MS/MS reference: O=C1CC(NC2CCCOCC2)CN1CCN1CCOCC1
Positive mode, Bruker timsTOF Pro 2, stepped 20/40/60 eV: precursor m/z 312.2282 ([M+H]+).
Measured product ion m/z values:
* 79.0549 [3] "C6H7+"
* 81.0706 [11] "C6H9+"
* 82.0657 [7] "C5H8N+"
* 99.0810 [2] "C6H11O+"
* 100.0763 [4] "C5H10NO+"
* 110.0607 [30] "C6H8NO+"
* 127.0871 [2] "C6H11N2O+"
* 183.1493 [3] "C10H19N2O+"
* 225.1604 [42] "C12H21N2O2+"
* 312.2291 [100] "C16H30N3O3+"
